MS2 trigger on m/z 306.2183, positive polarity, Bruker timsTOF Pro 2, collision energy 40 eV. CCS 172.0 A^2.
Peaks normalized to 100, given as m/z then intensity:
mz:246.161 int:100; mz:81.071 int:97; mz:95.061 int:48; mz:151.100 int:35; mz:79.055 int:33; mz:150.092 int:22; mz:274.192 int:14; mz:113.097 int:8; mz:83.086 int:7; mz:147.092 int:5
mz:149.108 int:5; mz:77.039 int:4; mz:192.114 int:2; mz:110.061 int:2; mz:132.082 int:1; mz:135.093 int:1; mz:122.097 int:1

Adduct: [M+H]+
Formula: C17H27N3O2
Smiles: COCCC1(C(=O)N2CCC(Cc3cnn(C)c3)C2)CCC1
Name: 4-({1-[1-(2-methoxyethyl)cyclobutanecarbonyl]pyrrolidin-3-yl}methyl)-1-methyl-1H-pyrazole
